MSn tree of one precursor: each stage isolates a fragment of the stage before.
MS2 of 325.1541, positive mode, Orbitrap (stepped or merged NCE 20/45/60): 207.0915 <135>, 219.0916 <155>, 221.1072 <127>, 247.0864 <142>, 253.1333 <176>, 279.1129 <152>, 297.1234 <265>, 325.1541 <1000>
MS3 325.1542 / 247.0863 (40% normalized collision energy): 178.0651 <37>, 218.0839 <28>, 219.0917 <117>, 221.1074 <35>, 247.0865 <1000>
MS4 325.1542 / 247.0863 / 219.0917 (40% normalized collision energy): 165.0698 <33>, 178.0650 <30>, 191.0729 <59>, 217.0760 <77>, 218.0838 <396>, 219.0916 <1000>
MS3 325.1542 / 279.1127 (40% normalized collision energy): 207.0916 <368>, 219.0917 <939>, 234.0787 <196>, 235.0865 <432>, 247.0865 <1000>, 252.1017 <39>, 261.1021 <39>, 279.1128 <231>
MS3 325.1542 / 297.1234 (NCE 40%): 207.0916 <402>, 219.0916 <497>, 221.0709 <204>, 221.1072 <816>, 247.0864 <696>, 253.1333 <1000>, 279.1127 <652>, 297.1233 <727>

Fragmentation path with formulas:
C19H21N2O3+, minus C3H10O2 gives C16H11N2O+, minus CO gives C15H11N2+
C19H21N2O3+, minus C2H6O gives C17H15N2O2+
C19H21N2O3+, minus C2H4 gives C17H17N2O3+
{"adduct": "[M+H]+", "formula": "C19H20N2O3", "smiles": "CCOC(=O)c1cnc2c(ccc3ccccc32)c1NCCOC"}
